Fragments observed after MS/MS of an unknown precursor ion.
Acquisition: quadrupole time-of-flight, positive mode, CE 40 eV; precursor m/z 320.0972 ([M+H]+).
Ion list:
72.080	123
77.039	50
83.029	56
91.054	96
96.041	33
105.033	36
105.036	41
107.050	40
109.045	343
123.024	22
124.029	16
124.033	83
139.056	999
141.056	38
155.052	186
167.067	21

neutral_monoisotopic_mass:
319.0890
Precursor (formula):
C13H19FNO5S+
Peak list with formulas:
139.056 C8H8FO+; 109.045 C7H6F+; 105.033 C7H5O+; 91.054 C7H7+; 77.039 C6H5+; 72.080 C4H10N+
Formula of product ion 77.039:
C6H5+
What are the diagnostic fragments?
109.045 = fluorobenzyl; 77.039 = phenyl
Molecular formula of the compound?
C13H18FNO5S
What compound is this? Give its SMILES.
C(C)CN(CC(=O)O)S(=O)(=O)c1ccc(OC)c(F)c1C
